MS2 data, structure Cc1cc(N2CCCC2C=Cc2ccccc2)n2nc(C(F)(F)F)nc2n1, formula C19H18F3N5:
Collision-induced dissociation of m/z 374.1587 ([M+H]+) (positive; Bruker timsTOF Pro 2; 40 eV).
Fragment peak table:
# Peak m/z | intensity % | ion
91.055 | 100.0 | C7H7+
115.055 | 87.2 | C9H7+
129.071 | 78.7 | C10H9+
142.078 | 14.8 | 
128.063 | 11.5 | 
157.102 | 8.0 | C12H13+
79.055 | 6.8 | C6H7+
77.040 | 3.5 | C6H5+
127.055 | 2.9 | C10H7+
230.065 | 2.9 | C8H7F3N5+
141.071 | 2.7 | C11H9+
